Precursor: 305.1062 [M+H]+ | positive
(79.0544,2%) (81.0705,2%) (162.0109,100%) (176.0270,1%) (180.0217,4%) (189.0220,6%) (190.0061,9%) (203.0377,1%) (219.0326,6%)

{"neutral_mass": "304.0979", "candidate_formulas": "C12H10F2N8 (-2.4 ppm), C16H17ClN2O2 (+3.5 ppm), C9H20O11 (-5.4 ppm); 51 CHNOPSFCl formulas within 10 ppm", "formula": "C16H17ClN2O2", "precursor_ion": "C16H18ClN2O2+", "fragments": "190.0061 C10H5ClNO+; 189.0220 C10H6ClN2+; 162.0109 C9H5ClN+", "rdbe": "9", "smiles": "O=C(NCC1CCCOC1)c1ccc2ccc(Cl)cc2n1", "instrument": "Bruker timsTOF Pro 2", "collision_energy": "40 eV", "ccs": "172.0"}
